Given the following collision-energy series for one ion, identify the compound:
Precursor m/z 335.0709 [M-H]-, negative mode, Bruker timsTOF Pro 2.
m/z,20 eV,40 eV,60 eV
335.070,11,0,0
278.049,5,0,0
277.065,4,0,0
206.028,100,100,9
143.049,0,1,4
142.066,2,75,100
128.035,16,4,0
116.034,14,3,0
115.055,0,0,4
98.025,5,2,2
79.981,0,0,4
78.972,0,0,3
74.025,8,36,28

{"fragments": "206.028 C10H8NO2S-; 128.035 C5H6NO3-; 116.034 C4H6NO3-; 74.025 C2H4NO2-", "formula": "C15H16N2O5S", "smiles": "NC(=O)COC(=O)CCNS(=O)(=O)c1ccc2ccccc2c1"}
